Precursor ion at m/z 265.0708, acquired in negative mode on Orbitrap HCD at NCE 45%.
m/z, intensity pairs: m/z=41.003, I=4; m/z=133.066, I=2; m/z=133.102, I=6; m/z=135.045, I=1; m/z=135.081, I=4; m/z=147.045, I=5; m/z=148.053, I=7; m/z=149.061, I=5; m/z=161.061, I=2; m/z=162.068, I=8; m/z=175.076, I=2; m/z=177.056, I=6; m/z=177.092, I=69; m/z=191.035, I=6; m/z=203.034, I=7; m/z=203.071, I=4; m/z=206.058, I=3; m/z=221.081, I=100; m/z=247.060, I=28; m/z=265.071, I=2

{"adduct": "[M-H]-", "formula": "C13H14O6", "smiles": "c12c(C)c(O)c(C(=O)O)c(O)c1C(=O)OC(C)C2C", "name": "Dihydrocitrinone"}
